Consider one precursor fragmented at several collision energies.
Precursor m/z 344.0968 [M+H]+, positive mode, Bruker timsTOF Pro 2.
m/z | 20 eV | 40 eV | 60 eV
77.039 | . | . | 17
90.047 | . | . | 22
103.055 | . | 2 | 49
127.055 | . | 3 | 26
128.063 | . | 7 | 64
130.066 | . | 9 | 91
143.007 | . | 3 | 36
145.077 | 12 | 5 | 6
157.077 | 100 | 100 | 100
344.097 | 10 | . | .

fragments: 143.007 C7H5ClF+, 77.039 C6H5+
formula: C18H15ClFN3O
name: 2-(2-chloro-6-fluorophenyl)-N-{[4-(1H-pyrazol-1-yl)phenyl]methyl}acetamide
smiles: c1cc(CNC(=O)Cc2c(F)cccc2Cl)ccc1-n1cccn1
